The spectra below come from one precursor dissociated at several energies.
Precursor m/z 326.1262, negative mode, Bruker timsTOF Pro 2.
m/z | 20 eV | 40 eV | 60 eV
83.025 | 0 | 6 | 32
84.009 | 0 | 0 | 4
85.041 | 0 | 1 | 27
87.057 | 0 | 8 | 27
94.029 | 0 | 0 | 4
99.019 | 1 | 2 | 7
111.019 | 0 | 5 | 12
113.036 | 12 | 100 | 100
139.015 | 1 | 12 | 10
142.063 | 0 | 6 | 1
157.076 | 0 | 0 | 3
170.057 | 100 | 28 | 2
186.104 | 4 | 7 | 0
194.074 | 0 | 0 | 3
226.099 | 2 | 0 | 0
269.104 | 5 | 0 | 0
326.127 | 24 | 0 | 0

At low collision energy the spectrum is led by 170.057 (C6H8N3O3-); at high energy, 113.036 (C4H5N2O2-) takes over.
{"adduct": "[M-H]-", "fragments": "170.057 C6H8N3O3-, 139.015 C5H3N2O3-, 113.036 C4H5N2O2-, 111.019 C4H3N2O2-, 87.057 C3H7N2O-, 85.041 C3H5N2O-, 83.025 C3H3N2O-", "formula": "C16H17N5O3", "smiles": "CN(Cc1cc(-c2ccccc2)[nH]n1)C(=O)CN1C(=O)CNC1=O"}
